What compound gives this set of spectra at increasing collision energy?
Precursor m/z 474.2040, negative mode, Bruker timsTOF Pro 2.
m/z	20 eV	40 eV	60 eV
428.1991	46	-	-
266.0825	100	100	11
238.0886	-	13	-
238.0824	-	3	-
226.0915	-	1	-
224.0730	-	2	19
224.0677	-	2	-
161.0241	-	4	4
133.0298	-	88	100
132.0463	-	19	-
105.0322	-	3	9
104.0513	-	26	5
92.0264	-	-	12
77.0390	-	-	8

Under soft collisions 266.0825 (C16H12NO3-) leads; under hard collisions 133.0298 (C8H5O2-) leads.
Which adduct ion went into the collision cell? [M+HCOO]-. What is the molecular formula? C26H27N3O3. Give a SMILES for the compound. O=C(NCc1ccccc1)c1cccc(OCC(=O)N2CCN(c3ccccc3)CC2)c1.
